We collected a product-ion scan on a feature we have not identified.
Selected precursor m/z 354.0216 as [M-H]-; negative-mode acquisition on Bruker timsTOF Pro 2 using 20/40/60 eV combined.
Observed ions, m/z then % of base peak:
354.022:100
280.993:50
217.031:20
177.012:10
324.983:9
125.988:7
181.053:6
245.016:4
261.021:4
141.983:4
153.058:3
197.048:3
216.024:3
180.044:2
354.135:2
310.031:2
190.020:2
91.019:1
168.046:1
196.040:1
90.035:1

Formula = C15H14ClNO5S
Smiles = CCOc1cc(S(=O)(=O)Nc2ccc(C(=O)O)cc2)ccc1Cl
Name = 4-(4-chloro-3-ethoxybenzenesulfonamido)benzoic acid
